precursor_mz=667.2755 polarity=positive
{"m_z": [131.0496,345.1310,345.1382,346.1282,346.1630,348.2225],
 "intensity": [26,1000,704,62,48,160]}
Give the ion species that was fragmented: [2M+Na]+
Give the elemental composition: C18H18N4O2
Identify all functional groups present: amide, alcohol, benzene ring
Annotation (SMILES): c1cccc(C(CO)NC(=O)c2ccc(-c3ncn(C)n3)cc2)c1
Instrument: Bruker timsTOF Pro 2
CE: 20/40/60 eV combined
CCS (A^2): 268.3
